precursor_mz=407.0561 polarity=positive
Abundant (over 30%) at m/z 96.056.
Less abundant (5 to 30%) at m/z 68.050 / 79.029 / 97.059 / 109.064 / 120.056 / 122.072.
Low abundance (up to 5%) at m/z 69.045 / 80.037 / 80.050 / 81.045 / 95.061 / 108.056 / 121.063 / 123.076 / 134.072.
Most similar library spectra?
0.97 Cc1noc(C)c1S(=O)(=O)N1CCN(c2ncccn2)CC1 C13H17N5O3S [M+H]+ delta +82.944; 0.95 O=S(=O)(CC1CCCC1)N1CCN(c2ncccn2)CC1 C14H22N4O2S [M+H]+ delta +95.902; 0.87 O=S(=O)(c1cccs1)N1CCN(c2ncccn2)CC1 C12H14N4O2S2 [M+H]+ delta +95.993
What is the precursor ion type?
[M+H]+
Deduce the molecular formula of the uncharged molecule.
C15H14ClF3N4O2S
Exercise: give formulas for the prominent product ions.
81.045 C4H5N2+, 79.029 C4H3N2+, 68.050 C4H6N+
Structure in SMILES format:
c1(S(=O)(=O)N2CCN(c3ncccn3)CC2)ccc(Cl)cc1C(F)(F)F
Which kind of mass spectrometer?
Bruker timsTOF Pro 2
CE:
60 eV
CCS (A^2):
180.0
